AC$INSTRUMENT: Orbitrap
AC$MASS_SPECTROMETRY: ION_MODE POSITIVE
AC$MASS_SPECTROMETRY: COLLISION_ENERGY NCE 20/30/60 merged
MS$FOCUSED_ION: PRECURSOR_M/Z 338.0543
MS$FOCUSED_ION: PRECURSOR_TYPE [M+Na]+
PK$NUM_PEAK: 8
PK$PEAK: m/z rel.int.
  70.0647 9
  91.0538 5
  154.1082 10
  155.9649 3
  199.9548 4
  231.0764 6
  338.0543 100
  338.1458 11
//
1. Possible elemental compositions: C13H12F3N3OS (-0.8 ppm), C10H11ClFN7O2 (+1.3 ppm), C8H15F5NO4P (-2.6 ppm), C10H13N5O5S (+4.3 ppm), C13H10ClN7O (+4.9 ppm); 33 CHNOPSFCl formulas within 5 ppm
2. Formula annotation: C13H12F3N3OS
3. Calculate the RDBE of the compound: 8
4. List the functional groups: amide; thiophene; pyrimidine; trifluoromethyl
5. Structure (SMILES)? Cc1cc(C(F)(F)F)nc(CCNC(=O)c2ccsc2)n1
